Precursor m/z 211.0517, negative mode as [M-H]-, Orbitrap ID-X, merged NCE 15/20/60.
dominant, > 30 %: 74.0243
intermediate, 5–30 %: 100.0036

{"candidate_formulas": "C12H8N2O2 (+1.9 ppm), C6H14Cl2N4 (-2.7 ppm), C9H9FN2O3 (-3.5 ppm), C9H12ClF3 (+4.8 ppm); 5 CHNOPSFCl formulas within 5 ppm", "formula": "C9H9FN2O3", "fragments": "100.0036 C3H2NO3-, 74.0243 C2H4NO2-", "diagnostic_ions": "74.0243 = glycinate", "smiles": "O=C(O)CNC(=O)Nc1ccccc1F"}
